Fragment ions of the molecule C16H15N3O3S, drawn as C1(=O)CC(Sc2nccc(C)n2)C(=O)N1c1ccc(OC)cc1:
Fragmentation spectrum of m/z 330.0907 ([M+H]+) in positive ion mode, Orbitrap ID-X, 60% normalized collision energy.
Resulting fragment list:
127.0320; 999 / 68.0491; 264 / 176.0703; 250 / 162.0546; 115 / 204.0652; 109 / 111.0548; 91 / 110.0055; 79 / 122.0596; 67 / 161.0467; 64 / 158.0596; 58 / 133.0518; 40 / 151.0321; 35
